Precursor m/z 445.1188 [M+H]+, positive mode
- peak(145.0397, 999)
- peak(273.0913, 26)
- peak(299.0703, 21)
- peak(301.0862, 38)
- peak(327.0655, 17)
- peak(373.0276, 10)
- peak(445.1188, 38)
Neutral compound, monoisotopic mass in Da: 444.1102. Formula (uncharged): C23H17ClN6O2. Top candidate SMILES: c1(C(=O)N2CCc3c(nc4cc(-c5ccccc5Cl)[nH]n4c3=O)C2)ccc2nc[nH]c2c1. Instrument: Orbitrap ID-X. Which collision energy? NCE 45.
